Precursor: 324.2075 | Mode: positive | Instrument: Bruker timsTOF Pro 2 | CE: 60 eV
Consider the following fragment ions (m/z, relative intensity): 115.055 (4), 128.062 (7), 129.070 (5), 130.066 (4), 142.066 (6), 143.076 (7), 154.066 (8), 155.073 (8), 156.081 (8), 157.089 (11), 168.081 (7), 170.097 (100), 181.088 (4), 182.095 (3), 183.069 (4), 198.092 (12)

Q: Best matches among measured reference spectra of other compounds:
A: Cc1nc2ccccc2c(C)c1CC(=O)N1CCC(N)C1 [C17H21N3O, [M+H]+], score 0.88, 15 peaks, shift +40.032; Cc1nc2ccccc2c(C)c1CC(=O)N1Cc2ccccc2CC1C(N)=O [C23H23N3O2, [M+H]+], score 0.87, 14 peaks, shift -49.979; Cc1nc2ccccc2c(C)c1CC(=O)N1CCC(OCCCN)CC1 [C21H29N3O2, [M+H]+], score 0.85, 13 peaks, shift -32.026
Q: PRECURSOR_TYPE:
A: [M+H]+
Q: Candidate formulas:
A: C12H27ClFN7 (+0.5 ppm), C20H25N3O (+1.4 ppm), C12H29N5O3S (+3.4 ppm); 16 CHNOPSFCl formulas within 10 ppm
Q: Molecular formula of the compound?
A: C20H25N3O
Q: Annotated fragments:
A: 198.092 C13H12NO+; 170.097 C12H12N+; 157.089 C11H11N+
Q: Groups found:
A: amide; tertiary amine; benzene ring; pyridine; piperazine
Q: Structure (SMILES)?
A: Cc1nc2ccccc2c(C)c1CC(=O)N1CCN(C2CC2)CC1
Q: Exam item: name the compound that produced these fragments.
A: 1-(4-cyclopropylpiperazin-1-yl)-2-(2,4-dimethylquinolin-3-yl)ethan-1-one
